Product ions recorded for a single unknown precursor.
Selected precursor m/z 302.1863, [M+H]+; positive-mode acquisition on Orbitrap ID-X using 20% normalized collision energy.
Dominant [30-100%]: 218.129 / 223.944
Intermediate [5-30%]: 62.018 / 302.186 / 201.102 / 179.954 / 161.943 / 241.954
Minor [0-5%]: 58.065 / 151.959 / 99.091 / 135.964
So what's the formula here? C17H23N3O2. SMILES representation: CCCCC(=O)NN=C(C)c1cccc(NC(=O)C2CC2)c1.
